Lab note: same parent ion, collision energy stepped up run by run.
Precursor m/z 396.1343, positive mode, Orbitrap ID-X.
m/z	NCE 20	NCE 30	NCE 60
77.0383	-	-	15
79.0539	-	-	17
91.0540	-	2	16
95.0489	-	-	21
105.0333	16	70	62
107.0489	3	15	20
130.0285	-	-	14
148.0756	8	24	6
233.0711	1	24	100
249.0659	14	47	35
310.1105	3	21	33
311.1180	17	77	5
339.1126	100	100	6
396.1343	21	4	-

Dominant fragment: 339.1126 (C22H15N2O2+) at low energy, 233.0711 (C15H9N2O+) at high energy.
What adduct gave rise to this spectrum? [M+H]+
Product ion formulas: 339.1126 C22H15N2O2+; 311.1180 C21H15N2O+; 310.1105 C21H14N2O+; 249.0659 C15H9N2O2+; 233.0711 C15H9N2O+; 148.0756 C9H10NO+; 130.0285 C8H4NO+; 107.0489 C7H7O+
Which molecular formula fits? C24H17N3O3
Enter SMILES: CN1C(=O)c2ccccc2-n2c(nc3ccccc3c2=O)C12OC2c1ccccc1
